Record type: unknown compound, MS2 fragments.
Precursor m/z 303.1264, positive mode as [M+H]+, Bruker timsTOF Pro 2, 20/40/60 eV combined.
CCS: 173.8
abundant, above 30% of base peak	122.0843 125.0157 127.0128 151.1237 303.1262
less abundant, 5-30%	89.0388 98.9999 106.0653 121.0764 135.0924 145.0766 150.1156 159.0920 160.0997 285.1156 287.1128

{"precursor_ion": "C17H20ClN2O+", "diagnostic_ions": "125.0157 = chlorobenzyl", "formula": "C17H19ClN2O", "groups": "amide; aniline nitrogen; benzene ring; aryl chloride", "smiles": "CCNc1cc(C)ccc1NC(=O)Cc1ccc(Cl)cc1"}
